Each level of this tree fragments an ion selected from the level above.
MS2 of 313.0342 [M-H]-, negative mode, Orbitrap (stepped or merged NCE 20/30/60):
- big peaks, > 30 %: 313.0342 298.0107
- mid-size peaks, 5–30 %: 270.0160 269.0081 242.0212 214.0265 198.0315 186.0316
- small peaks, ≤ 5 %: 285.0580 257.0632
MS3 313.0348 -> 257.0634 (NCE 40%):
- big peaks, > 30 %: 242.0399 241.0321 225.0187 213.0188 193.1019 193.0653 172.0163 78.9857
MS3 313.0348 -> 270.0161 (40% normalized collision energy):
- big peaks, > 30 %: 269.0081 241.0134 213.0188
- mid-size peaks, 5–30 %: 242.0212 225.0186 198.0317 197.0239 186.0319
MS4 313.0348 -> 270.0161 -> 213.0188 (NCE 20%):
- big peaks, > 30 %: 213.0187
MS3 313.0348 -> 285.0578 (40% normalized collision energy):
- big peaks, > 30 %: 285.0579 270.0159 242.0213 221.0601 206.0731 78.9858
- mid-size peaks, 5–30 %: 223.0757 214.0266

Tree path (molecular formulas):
C16H9O7- -(C2H3O)-> C14H6O6-
formula	C16H10O7
np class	Shikimates and Phenylpropanoids > Isoflavonoids > Coumestan
name	Wedelolactone
smiles	COc1cc(O)c2c(c1)oc(=O)c1c3cc(O)c(O)cc3oc21
reported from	Eclipta prostrata, Eclipta alba, Sphagneticola calendulacea
